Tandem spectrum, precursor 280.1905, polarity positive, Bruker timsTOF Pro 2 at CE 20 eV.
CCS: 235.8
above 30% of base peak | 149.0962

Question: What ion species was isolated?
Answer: [M+H]+
Question: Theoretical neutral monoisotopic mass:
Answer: 279.1834
Question: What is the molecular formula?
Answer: C16H25NO3
Question: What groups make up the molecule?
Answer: alcohol, methoxy, secondary amine, benzene ring
Question: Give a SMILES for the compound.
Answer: COc1c(C)cc(CNCC2(O)CCOCC2)cc1C
